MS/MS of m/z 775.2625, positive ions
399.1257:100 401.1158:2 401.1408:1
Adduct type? [2M+Na]+. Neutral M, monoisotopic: 376.1358. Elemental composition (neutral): C21H20N4OS. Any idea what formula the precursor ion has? C42H40N8NaO2S2+. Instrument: Bruker timsTOF Pro 2. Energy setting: 20 eV. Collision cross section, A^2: 267.6.
